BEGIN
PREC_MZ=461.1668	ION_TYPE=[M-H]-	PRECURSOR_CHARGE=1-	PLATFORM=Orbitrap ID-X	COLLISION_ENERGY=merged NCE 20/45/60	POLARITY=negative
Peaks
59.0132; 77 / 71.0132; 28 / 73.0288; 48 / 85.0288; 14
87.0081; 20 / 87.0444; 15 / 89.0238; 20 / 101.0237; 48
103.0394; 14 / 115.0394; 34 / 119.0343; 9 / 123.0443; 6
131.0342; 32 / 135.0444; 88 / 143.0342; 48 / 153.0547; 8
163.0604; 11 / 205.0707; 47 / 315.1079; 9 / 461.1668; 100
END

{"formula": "C20H30O12", "class": "Organic oxygen compounds / Organooxygen compounds", "smiles": "CC1OC(OCC2OC(OCCc3ccc(O)c(O)c3)C(O)C(O)C2O)C(O)C(O)C1O", "name": "Forsythoside E"}
